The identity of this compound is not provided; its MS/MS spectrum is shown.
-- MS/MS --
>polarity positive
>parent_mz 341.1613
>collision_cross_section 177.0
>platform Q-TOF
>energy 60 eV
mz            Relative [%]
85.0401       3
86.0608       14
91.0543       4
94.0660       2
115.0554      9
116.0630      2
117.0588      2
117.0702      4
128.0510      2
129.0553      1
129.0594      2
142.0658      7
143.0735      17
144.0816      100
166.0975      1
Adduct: [M+H]+
Formula: C18H20N4O3
Smiles: Cc1nnc(C2COCCN2C(=O)Cc2c[nH]c3c(C)cccc23)o1
Name: 1-[3-(5-methyl-1,3,4-oxadiazol-2-yl)morpholin-4-yl]-2-(7-methyl-1H-indol-3-yl)ethan-1-one
